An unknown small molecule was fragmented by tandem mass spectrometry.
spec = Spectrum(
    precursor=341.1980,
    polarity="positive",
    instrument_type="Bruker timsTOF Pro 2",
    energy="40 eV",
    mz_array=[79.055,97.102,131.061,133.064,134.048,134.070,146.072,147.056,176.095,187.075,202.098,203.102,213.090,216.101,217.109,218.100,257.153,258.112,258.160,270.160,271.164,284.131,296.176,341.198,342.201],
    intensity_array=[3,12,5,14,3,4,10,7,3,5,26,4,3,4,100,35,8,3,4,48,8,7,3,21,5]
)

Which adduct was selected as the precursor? [M+H]+. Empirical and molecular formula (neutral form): C19H24N4O2. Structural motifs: urea, benzene ring. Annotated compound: rac-1-(4-{5-[(1R,2R)-2-(2-methylpropyl)cyclopropyl]-1,2,4-oxadiazol-3-yl}phenyl)-1,3-diazinan-2-one. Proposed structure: CC(C)CC1CC1c1nc(-c2ccc(N3CCCNC3=O)cc2)no1.
